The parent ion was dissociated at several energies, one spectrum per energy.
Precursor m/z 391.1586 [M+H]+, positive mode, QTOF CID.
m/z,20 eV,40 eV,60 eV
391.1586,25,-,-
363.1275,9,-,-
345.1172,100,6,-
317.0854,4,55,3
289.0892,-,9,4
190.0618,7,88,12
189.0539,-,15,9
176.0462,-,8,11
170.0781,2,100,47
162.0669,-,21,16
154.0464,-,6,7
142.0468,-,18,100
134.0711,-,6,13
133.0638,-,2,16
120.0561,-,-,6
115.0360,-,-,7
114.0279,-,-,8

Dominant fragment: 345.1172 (C17H15F2N4O2+) at low energy, 142.0468 (C7H6F2N+) at high energy.
Question: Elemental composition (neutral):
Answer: C19H20F2N4O3
Question: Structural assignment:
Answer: CCOC(=O)c1c(C)nn2c(=O)cc(CN(CC)c3ccc(F)c(F)c3)[nH]c12
